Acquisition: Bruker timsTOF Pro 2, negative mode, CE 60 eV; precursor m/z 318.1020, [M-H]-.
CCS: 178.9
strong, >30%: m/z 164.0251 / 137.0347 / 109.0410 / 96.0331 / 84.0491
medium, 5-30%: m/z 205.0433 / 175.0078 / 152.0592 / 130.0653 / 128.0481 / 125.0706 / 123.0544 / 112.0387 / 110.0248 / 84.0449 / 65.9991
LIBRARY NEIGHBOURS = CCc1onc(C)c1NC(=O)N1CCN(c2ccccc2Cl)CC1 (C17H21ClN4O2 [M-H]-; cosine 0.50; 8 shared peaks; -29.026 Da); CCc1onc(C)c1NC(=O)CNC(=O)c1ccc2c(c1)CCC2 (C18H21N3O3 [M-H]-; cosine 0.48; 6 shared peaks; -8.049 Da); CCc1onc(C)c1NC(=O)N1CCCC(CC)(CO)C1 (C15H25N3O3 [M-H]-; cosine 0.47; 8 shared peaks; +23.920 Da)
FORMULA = C16H18ClN3O2
PRECURSOR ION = C16H17ClN3O2-
FRAGMENTS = 137.0347 C6H5N2O2-, 130.0653 C9H8N-, 125.0706 C6H9N2O-, 123.0544 C6H7N2O-, 109.0410 C5H5N2O-
SMILES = CCc1onc(C)c1NC(=O)N1CCc2cc(Cl)ccc2C1
